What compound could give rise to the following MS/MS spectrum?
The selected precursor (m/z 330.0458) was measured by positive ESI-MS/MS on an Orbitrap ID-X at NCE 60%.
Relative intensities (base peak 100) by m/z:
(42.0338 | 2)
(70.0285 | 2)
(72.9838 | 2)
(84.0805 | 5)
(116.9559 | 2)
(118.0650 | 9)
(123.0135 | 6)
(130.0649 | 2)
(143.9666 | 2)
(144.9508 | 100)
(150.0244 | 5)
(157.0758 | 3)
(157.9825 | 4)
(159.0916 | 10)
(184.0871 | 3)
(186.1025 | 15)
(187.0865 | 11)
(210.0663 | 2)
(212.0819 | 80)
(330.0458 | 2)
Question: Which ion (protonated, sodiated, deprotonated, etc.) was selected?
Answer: [M+H]+
Question: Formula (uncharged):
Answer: C16H12ClN3OS
Question: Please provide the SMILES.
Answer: Cc1ccc(-c2ncc(NC(=O)c3ccc(Cl)s3)cn2)cc1
